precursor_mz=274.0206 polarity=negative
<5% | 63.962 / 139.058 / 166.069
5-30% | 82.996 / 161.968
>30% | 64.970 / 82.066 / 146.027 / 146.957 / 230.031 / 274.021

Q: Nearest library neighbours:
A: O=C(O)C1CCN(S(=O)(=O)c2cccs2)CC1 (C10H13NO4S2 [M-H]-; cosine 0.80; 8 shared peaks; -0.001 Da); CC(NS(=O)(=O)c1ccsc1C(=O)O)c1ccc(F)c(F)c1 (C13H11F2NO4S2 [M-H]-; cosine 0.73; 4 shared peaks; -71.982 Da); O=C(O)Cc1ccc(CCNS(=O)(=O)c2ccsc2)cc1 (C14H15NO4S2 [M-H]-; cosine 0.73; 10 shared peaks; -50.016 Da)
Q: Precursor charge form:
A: [M-H]-
Q: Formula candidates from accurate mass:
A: C7H11F2NO6S (+1.3 ppm), C13H10ClN3S (-1.9 ppm), C10H13NO4S2 (-2.6 ppm), C9H8F2N3O3P (+2.7 ppm), C8H7F2N5O2S (-3.5 ppm); 19 CHNOPSFCl formulas within 5 ppm
Q: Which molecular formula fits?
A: C10H13NO4S2
Q: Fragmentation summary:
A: 230.031 C9H12NO2S2-, 161.968 C4H4NO2S2-, 146.957 C4H3O2S2-, 146.027 C5H8NO2S-, 82.996 C4H3S-, 82.066 C5H8N-, 64.970 HO2S-, 63.962 O2S-
Q: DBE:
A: 5
Q: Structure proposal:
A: O=C(O)C1CCN(S(=O)(=O)c2ccsc2)CC1
Q: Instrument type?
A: Orbitrap ID-X
Q: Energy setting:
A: NCE 30%
